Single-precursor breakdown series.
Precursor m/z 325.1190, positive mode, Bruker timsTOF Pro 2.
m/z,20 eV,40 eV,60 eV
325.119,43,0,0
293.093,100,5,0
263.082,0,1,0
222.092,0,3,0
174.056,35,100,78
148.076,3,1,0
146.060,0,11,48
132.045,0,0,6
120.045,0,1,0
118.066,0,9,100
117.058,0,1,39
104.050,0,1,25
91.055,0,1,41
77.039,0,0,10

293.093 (C17H13N2O3+) rules the low-energy spectrum, and 118.066 (C8H8N+) rules the high-energy one.
{"adduct": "[M+H]+", "fragments": "293.093 C17H13N2O3+, 174.056 C10H8NO2+, 146.060 C9H8NO+, 118.066 C8H8N+, 117.058 C8H7N+, 104.050 C7H6N+, 91.055 C7H7+", "formula": "C18H16N2O4", "smiles": "COC(=O)c1cccc(NC(=O)c2ccc3c(c2)CCC(=O)N3)c1"}
